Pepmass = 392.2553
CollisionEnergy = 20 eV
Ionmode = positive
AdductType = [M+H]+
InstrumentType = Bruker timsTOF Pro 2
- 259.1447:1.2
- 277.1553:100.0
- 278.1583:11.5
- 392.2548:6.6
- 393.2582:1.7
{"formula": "C21H33N3O4", "precursor_ion": "C21H34N3O4+", "fragments": "277.1553 C15H21N2O3+", "groups": "amide; alcohol; piperidine", "smiles": "Cc1cn(C)c(CC(=O)N2CCCC(C)(O)C2)c1C(=O)N1CCCC(C)(O)C1"}
